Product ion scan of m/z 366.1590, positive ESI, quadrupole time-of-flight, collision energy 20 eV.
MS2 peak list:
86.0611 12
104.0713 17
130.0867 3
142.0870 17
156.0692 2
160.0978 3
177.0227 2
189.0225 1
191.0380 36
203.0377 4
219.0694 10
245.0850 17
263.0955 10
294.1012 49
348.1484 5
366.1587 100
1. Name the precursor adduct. [M+H]+
2. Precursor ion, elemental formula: C18H25ClN3O3+
3. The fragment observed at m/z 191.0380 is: C10H8ClN2+
4. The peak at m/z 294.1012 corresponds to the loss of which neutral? C4H8O
5. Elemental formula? C18H24ClN3O3
6. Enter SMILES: CN(C)C(=O)COCC1CN(c2ccc(C#N)c(Cl)c2)CC(C)(C)O1
